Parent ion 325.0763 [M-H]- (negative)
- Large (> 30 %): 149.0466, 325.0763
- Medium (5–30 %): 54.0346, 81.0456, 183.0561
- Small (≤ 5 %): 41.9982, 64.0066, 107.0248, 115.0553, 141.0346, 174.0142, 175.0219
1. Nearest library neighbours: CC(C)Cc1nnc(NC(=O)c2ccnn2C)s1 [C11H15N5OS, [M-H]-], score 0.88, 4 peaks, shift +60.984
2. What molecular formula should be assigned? C16H14N4O2S
3. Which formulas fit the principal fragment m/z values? 107.0248 C5H3N2O-, 81.0456 C4H5N2-, 41.9982 CNO-
4. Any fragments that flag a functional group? 41.9982 = cyanate
5. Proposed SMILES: CC(=O)c1sc(NC(=O)c2ccnn2C)nc1-c1ccccc1
6. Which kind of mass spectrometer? Orbitrap ID-X, MSn scans merged into one pseudo-MS2
7. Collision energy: merged NCE 20/40/60
